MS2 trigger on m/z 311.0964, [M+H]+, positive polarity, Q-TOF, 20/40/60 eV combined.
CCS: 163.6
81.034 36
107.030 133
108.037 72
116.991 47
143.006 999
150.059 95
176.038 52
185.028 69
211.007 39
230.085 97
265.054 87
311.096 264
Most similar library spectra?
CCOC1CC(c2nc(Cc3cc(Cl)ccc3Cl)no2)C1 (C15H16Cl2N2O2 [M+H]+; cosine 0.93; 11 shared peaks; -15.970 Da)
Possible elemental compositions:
C8H15F5N4OS (+1.5 ppm), C15H16ClFN2O2 (+2.2 ppm), C7H14F4N4O5 (-2.9 ppm), C13H12F2N4O3 (+4.4 ppm); 56 CHNOPSFCl formulas within 10 ppm
MolecularFormula:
C15H16ClFN2O2
Losses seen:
C2H6O (ethanol) to 265.054
Report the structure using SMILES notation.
CCOC1CC(c2nc(Cc3cccc(Cl)c3F)no2)C1
